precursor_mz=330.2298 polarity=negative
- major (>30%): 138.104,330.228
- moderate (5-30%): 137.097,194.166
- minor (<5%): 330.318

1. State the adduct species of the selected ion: [M-H]-
2. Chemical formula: C18H29N5O
3. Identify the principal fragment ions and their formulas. 194.166 C11H20N3-; 138.104 C7H12N3-
4. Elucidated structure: Cn1ccc(CNC(=O)Nc2cc(C(C)(C)C)nn2C(C)(C)C)c1
5. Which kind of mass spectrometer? Bruker timsTOF Pro 2
6. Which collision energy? 20/40/60 eV combined
7. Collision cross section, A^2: 204.7
